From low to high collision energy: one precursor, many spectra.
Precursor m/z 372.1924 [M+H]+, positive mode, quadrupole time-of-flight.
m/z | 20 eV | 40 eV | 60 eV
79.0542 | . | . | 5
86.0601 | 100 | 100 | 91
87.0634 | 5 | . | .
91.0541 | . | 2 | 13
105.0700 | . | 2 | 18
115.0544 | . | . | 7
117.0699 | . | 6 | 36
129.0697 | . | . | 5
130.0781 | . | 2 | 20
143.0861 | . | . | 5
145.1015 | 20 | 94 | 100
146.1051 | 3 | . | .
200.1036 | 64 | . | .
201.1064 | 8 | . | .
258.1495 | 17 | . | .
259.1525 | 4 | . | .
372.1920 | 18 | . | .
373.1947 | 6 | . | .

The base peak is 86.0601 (C4H8NO+) when the collision energy is low and 145.1015 (C11H13+) when it is high.
1. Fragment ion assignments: 258.1495 C16H20NO2+; 200.1036 C8H14N3O3+; 145.1015 C11H13+; 130.0781 C10H10+; 117.0699 C9H9+; 105.0700 C8H9+; 91.0541 C7H7+; 86.0601 C4H8NO+
2. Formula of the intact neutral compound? C20H25N3O4
3. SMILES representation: O1CCN(C(=O)Cc2ccc3c(c2)CCCC3)C(c2noc(COC)n2)C1
